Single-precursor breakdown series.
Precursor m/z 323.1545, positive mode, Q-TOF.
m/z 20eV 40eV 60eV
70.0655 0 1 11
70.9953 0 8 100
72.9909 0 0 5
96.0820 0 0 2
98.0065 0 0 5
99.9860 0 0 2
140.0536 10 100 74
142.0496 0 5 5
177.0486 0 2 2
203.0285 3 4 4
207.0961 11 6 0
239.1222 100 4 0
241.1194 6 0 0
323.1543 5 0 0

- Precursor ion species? [M+H]+
- Which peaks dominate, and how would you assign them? 239.1222 C12H19N2OS+; 207.0961 C11H15N2S+; 140.0536 C7H10NS+; 70.0655 C4H8N+
- Candidate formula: C15H22N4O2S
- SMILES: o1nc(C)nc1C1CC(OC)CN1Cc1csc(C(C)C)n1
